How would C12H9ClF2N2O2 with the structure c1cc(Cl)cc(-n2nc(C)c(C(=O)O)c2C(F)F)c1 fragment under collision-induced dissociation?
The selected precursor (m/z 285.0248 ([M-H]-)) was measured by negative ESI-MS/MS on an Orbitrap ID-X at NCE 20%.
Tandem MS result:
over 30%: [221.0279 [C11H7ClFN2-], 241.0341 [C11H8ClF2N2-]]
5 to 30%: [180.0015]
up to 5%: [285.0240 [C12H8ClF2N2O2-]]
